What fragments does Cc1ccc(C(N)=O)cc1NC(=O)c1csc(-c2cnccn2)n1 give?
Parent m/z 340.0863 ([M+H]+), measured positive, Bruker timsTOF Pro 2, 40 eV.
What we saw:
BIG PEAKS (>30%): 295.0645; 190.0073; 162.0125
MID-SIZE PEAKS (5-30%): 323.0604; 305.0505; 294.0564; 192.0040; 162.0375
CCS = 171.6
